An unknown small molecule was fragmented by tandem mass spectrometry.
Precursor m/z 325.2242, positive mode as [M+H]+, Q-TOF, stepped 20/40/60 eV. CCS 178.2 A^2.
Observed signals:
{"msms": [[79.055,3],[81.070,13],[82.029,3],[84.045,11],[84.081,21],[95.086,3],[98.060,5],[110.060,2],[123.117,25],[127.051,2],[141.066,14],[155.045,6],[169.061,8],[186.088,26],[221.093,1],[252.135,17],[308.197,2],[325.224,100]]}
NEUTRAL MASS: 324.2161
DIAGNOSTIC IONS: 84.081 = tetrahydropyridinium (piperidine type)
FORMULA: C16H28N4O3
SMILES: C1(=O)C(NC(=O)NC2CC(C)(C)NC(C)(C)C2)CCC(=O)N1C
